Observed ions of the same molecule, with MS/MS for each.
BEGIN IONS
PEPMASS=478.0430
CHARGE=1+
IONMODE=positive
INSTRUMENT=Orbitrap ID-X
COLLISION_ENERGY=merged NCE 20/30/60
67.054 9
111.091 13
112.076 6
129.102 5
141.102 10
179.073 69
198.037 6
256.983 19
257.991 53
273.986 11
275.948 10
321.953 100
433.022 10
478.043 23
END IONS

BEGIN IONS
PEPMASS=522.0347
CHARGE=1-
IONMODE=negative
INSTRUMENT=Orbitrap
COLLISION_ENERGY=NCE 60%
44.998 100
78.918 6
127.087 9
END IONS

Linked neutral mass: 477.0357 from 478.0430 as [M+H]+, 477.0365 from 522.0347 as [M+HCOO]-
{"formula": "C20H20BrN3O4S", "fragments": "from the [M+H]+ precursor, 433.022 C19H18BrN2O3S+, 321.953 C13H9BrNO2S+, 273.986 C13H9BrNO+, 257.991 C13H9BrN+, 111.091 C6H11N2+", "smiles": "NC(=O)C1CCN(C(=O)CN2c3ccc(Br)cc3-c3ccccc3S2(=O)=O)CC1", "name": "1-[(9-BROMO-5,5-DIOXIDO-6H-DIBENZO[C,E][1,2]THIAZIN-6-YL)ACETYL]-4-PIPERIDINECARBOXAMIDE"}
